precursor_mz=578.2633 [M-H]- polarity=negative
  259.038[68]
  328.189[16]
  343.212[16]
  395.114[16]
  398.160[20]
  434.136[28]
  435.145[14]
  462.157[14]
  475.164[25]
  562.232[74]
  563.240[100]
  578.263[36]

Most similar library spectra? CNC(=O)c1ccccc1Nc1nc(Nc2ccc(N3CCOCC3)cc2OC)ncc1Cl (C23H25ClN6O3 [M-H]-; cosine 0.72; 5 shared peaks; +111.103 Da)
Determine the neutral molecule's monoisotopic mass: 579.2725
What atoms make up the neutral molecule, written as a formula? C30H38ClN7O3
Note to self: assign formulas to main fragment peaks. 563.240 C29H34ClN7O3-, 562.232 C29H33ClN7O3-, 475.164 C25H24ClN6O2-
Class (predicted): Benzenoids > Benzene and substituted derivatives
Any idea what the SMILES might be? CNC(=O)c1ccccc1Nc1nc(Nc2ccc3c(c2OC)CCCC(N2CCN(CCO)CC2)C3)ncc1Cl
Instrument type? Orbitrap ID-X
Which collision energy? NCE 45
